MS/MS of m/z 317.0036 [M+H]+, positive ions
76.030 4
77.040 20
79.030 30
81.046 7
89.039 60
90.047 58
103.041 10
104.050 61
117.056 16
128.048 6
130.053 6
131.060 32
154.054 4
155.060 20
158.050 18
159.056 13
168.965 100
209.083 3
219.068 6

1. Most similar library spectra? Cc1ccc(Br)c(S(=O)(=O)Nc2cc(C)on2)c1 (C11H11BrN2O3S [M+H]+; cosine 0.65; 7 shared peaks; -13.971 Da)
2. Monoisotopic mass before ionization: 315.9960
3. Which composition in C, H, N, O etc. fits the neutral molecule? C13H9BrN4O
4. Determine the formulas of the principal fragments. 168.965 C7H6Br+, 131.060 C8H7N2+, 90.047 C7H6+, 89.039 C7H5+, 79.030 C4H3N2+
5. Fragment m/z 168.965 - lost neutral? C6H4N4O
6. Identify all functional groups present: benzene ring, aryl bromide
7. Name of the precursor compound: 2-{3-[(3-bromophenyl)methyl]-1,2,4-oxadiazol-5-yl}pyrazine
8. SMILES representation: Brc1cccc(Cc2noc(-c3cnccn3)n2)c1
9. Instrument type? Bruker timsTOF Pro 2
10. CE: 60 eV
11. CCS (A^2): 161.7
